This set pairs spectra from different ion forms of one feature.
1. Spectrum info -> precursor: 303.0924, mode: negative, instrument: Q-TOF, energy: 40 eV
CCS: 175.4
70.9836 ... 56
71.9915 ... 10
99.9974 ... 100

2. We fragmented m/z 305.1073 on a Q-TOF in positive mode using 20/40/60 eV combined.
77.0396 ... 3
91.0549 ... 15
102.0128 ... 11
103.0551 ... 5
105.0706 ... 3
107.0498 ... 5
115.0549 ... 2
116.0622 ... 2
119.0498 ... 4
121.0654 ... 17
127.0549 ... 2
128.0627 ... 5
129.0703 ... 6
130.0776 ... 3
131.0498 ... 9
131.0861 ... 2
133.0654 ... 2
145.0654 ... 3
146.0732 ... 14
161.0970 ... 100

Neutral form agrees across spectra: 304.0997 from 303.0924 as [M-H]-, 304.1000 from 305.1073 as [M+H]+.
1. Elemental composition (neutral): C14H16N4O2S
2. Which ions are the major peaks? from the [M+H]+ precursor, 161.0970 C11H13O+; 131.0498 C9H7O+; 121.0654 C8H9O+; 102.0128 C2H4N3S+; 91.0549 C7H7+
3. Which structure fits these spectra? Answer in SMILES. COc1ccc(C(NC(=O)Nc2cnns2)C2CC2)cc1
